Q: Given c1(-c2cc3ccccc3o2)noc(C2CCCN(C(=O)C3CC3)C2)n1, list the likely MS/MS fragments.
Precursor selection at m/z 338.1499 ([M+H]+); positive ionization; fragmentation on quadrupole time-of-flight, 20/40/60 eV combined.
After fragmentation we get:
strong (>30%): 180.1023 84.0813 [C5H10N+] 112.0763 [C6H10NO+] 152.1078 [C9H14NO+] 338.1507 [C19H20N3O3+]
medium (5-30%): 270.1243 [C15H16N3O2+]
weak (<5%): 110.0607 [C6H8NO+] 69.0339 [C4H5O+]
